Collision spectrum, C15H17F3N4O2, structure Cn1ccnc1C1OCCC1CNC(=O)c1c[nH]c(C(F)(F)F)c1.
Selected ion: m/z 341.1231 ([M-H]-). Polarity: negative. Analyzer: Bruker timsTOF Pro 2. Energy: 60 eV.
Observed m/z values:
<peaks>
  <p mz="189.0293" intensity="2" assignment="C7H4F3N2O-"/>
  <p mz="161.0093" intensity="7"/>
  <p mz="159.0174" intensity="12" assignment="C6H2F3N2-"/>
  <p mz="139.0108" intensity="4" assignment="C6HF2N2-"/>
  <p mz="134.0221" intensity="100" assignment="C5H3F3N-"/>
  <p mz="133.0139" intensity="33"/>
  <p mz="114.0157" intensity="19" assignment="C5H2F2N-"/>
  <p mz="94.0097" intensity="8" assignment="C5HFN-"/>
  <p mz="74.0043" intensity="26"/>
</peaks>
